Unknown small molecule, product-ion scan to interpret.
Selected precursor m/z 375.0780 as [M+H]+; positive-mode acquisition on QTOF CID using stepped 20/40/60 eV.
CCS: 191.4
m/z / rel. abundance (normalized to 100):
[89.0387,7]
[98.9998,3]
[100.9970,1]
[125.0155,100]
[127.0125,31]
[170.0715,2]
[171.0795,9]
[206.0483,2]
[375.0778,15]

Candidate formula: C18H16Cl2N4O
Structure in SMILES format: c1(C)cc(C)nn1-c1ccc(Cl)c(C(=O)NCc2ccc(Cl)cc2)n1
